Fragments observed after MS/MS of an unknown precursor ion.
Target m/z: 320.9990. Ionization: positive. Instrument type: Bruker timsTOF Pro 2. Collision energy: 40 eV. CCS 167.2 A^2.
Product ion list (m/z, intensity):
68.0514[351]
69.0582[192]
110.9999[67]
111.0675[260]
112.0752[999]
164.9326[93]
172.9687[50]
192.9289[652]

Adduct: [M+H]+
Neutral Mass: 319.9902
Formula: C10H10Cl2N4O2S
Rdbe: 7
Groups: benzene ring, aryl chloride
Smiles: Clc1ccc(S(=O)(=O)C(C)c2nnnn2C)cc1Cl
